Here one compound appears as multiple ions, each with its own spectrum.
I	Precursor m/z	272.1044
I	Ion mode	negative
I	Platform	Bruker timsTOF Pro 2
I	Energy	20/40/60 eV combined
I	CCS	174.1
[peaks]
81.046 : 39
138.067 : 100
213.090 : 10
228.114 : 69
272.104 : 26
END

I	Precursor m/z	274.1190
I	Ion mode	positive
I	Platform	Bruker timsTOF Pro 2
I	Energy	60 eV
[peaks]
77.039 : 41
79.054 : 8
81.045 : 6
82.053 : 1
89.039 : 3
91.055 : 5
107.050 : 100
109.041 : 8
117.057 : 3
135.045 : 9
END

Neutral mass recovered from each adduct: 273.1117 from 272.1044 as [M-H]-; 273.1117 from 274.1190 as [M+H]+.
Formula: C14H15N3O3
Fragments: from the [M-H]- precursor, 228.114 C13H14N3O-; 138.067 C6H8N3O-; 81.046 C4H5N2-
Smiles: CN(Cc1ccc(C(=O)O)cc1)C(=O)c1ccnn1C
